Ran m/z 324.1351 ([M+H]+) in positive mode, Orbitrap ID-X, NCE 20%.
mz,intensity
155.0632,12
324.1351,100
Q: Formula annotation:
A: C13H20F3N3OS
Q: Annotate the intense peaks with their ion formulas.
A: 155.0632 C7H11N2S+
Q: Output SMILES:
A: CCc1cnc(N2CCN(CC(C)(O)C(F)(F)F)CC2)s1
